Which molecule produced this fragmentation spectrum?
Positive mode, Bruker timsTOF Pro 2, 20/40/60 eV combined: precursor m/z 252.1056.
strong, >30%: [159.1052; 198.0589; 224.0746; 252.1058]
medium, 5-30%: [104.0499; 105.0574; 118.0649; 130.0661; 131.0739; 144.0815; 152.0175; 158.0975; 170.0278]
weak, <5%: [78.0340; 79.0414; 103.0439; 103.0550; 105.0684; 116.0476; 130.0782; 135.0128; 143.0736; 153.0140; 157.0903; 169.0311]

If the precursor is [M+H-NH3]+, then M = 252.1056 + 16.0193 = 268.1249 Da.
Taking C13H20N2O2S from the 19 candidates at 10 ppm (+1.2 ppm error, RDBE 5).
Fragment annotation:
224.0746 C11H14NO2S+, loss of ethylene (C2H4)
198.0589 C9H12NO2S+, loss of C4H6
170.0278 C7H8NO2S+, loss of C6H10
159.1052 C11H13N+, loss of C2H5O2S
152.0175 C7H6NOS+, loss of C6H12O
131.0739 C9H9N+, loss of C4H9O2S
130.0661 C9H8N+, loss of C4H10O2S
105.0574 C7H7N+, loss of C6H11O2S
104.0499 C7H6N+, loss of C6H12O2S
Bond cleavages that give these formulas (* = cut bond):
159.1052 *c1ccc(N2CCC(*)CC2)cc1
Everything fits 1-[4-(ethanesulfonyl)phenyl]piperidin-4-amine, C13H20N2O2S, SMILES CCS(=O)(=O)c1ccc(N2CCC(N)CC2)cc1.
